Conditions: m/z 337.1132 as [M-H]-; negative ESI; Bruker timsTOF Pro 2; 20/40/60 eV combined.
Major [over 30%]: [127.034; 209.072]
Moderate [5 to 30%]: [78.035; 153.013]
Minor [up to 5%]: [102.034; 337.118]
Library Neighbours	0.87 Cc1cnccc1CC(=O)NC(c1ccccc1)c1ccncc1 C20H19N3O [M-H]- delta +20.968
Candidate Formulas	C13H21F2N2O4P (-0.7 ppm), C18H18N4OS (+1.0 ppm), C10H22F3N2O5P (-4.0 ppm), C12H20F2N4O3S (-5.7 ppm); 71 CHNOPSFCl formulas within 10 ppm
Formula	C18H18N4OS
Groups	urea, benzene ring, pyridine, thiazole
Smiles	Cc1nc(CNC(=O)NC(c2ccccc2)c2ccncc2)cs1
